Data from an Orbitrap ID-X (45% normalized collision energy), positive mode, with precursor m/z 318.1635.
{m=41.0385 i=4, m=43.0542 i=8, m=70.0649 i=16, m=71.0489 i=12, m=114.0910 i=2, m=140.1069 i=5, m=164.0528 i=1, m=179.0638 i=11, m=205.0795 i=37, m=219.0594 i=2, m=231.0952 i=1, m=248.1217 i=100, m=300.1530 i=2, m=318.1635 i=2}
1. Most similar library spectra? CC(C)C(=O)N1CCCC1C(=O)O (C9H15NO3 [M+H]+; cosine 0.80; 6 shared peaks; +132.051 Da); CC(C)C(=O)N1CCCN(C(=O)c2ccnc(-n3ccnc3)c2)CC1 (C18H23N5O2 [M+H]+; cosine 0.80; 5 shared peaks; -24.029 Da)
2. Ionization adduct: [M+H]+
3. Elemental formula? C17H23N3OS
4. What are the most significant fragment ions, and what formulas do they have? 248.1217 C13H18N3S+; 205.0795 C11H13N2S+; 179.0638 C9H11N2S+; 140.1069 C8H14NO+; 71.0489 C4H7O+; 70.0649 C4H8N+; 43.0542 C3H7+; 41.0385 C3H5+
5. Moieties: amide; benzene ring; piperazine; thiazole
6. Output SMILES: CCCC(=O)N1CCN(c2nc3cc(C)cc(C)c3s2)CC1
